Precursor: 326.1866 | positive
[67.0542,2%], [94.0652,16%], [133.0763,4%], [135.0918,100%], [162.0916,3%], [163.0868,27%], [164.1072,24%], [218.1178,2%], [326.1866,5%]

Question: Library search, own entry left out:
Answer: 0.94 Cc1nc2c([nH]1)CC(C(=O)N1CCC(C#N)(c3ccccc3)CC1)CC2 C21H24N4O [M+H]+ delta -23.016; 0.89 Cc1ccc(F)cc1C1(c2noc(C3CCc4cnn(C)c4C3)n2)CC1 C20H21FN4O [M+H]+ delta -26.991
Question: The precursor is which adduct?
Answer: [M+H]+
Question: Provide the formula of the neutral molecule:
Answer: C19H23N3O2
Question: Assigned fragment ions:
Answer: 164.1072 C10H14NO+; 163.0868 C9H11N2O+; 135.0918 C8H11N2+; 133.0763 C8H9N2+; 94.0652 C6H8N+
Question: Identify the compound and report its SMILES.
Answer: COc1ccc2c(c1)CCN(C(=O)C1CCc3nc(C)[nH]c3C1)C2
Question: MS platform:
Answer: Orbitrap ID-X
Question: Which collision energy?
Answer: 45% (normalized)
